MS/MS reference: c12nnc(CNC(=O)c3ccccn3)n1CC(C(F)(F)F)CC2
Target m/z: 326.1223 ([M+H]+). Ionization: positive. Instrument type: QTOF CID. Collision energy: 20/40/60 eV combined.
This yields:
strong (>30%): 78.0342 [C5H4N+] 204.0751 [C8H9F3N3+] 326.1228 [C14H15F3N5O+]
medium (5-30%): 103.0361 [C5H5F2+] 106.0296 [C6H4NO+] 130.0472 135.0553 [C7H7N2O+] 192.0749 [C7H9F3N3+]
CCS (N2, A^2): 170.1
